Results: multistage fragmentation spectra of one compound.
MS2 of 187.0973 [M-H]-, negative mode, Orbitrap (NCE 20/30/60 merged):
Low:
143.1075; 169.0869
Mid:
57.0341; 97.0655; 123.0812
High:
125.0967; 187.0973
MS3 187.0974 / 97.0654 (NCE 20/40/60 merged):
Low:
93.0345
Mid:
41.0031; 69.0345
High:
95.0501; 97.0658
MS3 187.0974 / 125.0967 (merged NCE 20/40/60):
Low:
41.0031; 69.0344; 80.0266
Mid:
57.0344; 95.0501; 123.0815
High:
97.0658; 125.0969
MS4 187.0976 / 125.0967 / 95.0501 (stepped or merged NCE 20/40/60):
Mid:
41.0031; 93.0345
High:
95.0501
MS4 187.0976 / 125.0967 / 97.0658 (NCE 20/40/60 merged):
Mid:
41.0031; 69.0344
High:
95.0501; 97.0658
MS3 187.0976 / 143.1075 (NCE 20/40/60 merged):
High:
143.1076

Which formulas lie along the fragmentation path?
C9H15O4-, minus C3H6O3 gives C6H9O-
C9H15O4-, minus CH2O3 gives C8H13O-, minus C2H6 gives C6H7O-
C9H15O4-, minus CH2O3 gives C8H13O-, minus C2H4 gives C6H9O-
C9H15O4-, minus CO2 gives C8H15O2-
FORMULA	C9H16O4
CLASS	Lipids and lipid-like molecules > Fatty Acyls > Fatty acids and conjugates
NAME	azelaic acid
SMILES	O=C(O)CCCCCCCC(=O)O
REPORTED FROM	Homo sapiens, Fritillaria monantha, Fritillaria hupehensis
